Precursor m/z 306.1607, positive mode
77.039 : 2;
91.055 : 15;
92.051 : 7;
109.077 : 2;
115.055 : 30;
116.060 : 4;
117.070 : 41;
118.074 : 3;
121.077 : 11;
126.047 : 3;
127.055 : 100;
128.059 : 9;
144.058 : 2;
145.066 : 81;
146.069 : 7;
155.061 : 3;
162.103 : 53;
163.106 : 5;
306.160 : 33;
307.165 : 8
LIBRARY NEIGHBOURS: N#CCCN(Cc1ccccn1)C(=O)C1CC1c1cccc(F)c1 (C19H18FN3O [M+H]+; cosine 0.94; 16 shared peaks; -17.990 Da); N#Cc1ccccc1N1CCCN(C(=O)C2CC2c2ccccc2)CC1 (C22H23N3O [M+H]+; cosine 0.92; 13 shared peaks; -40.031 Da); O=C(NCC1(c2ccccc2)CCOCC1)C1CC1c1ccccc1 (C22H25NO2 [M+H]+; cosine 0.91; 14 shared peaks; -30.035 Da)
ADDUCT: [M+H]+
CANDIDATE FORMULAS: C19H19N3O (+2.0 ppm), C9H17F2N9O (+3.3 ppm), C17H24NO2P (-3.4 ppm), C16H23N3OS (-9.0 ppm), C12H24N3O4P (+9.8 ppm); 23 CHNOPSFCl formulas within 10 ppm
FORMULA: C19H19N3O
DIAGNOSTIC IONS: 91.055 = benzyl/tropylium; 77.039 = phenyl
SMILES: N#CCCN(Cc1ccccn1)C(=O)C1CC1c1ccccc1
INSTRUMENT: Bruker timsTOF Pro 2
COLLISION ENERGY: stepped 20/40/60 eV
CCS: 172.3
